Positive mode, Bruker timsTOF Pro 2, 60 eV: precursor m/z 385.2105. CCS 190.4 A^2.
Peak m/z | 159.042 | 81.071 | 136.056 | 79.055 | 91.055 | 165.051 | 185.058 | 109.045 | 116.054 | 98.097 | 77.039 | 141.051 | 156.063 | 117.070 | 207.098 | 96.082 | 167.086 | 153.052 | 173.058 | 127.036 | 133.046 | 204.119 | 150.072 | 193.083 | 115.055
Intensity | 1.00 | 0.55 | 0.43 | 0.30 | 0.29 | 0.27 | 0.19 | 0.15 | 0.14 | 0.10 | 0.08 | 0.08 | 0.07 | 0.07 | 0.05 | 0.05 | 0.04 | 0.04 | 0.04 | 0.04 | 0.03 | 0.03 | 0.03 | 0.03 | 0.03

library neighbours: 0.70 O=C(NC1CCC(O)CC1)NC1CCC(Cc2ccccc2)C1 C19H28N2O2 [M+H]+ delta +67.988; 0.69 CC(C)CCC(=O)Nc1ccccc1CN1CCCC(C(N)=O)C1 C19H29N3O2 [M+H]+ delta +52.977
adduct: [M+H]+
candidate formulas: C20H27F3N2O2 (+2.0 ppm), C20H30F2N2OS (-3.8 ppm), C17H31F3N2O2S (-6.8 ppm), C18H26F6N2 (+8.3 ppm); 65 CHNOPSFCl formulas within 10 ppm
formula: C20H27F3N2O2
precursor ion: C20H28F3N2O2+
fragments: 207.098 C13H13F2+; 185.058 C10H8F3+; 165.051 C10H7F2+; 159.042 C8H6F3+; 109.045 C7H6F+; 98.097 C6H12N+; 96.082 C6H10N+; 81.071 C6H9+
smiles: O=C(NCC1(c2cccc(C(F)(F)F)c2)CCCC1)NC1CCC(O)CC1
